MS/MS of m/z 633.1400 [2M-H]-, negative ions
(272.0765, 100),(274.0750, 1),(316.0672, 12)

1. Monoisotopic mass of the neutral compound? 317.0733
2. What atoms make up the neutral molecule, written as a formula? C13H16FNO5S
3. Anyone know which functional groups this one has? carboxylic acid, sulfonamide, benzene ring, morpholine, aryl fluoride
4. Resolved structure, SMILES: Cc1ccc(S(=O)(=O)N2CCOCC2CC(=O)O)cc1F
5. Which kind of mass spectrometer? Bruker timsTOF Pro 2
6. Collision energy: 40 eV
7. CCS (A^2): 227.1
